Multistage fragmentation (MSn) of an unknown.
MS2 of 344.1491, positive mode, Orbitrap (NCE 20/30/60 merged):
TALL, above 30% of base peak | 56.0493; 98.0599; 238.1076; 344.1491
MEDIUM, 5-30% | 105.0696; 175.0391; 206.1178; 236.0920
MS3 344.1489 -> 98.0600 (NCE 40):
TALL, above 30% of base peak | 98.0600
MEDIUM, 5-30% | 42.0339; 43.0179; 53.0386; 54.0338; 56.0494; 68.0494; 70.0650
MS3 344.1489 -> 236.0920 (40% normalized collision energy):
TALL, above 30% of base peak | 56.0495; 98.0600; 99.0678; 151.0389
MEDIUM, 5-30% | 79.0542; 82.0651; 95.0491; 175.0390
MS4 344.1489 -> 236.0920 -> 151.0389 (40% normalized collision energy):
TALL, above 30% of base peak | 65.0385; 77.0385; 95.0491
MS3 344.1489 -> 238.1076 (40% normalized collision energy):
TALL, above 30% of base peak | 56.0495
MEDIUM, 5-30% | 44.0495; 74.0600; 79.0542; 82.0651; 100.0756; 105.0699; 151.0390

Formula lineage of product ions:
C19H22NO5+ -(C14H14O4)-> C5H8NO+
C19H22NO5+ -(C7H8O)-> C12H14NO4+ -(C4H7NO)-> C8H7O3+
C19H22NO5+ -(C7H6O)-> C12H16NO4+
{"adduct": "[M+H]+", "formula": "C19H21NO5", "smiles": "O=C(O)c1ccc(OCC(O)CN2CCOc3ccccc3C2)cc1"}
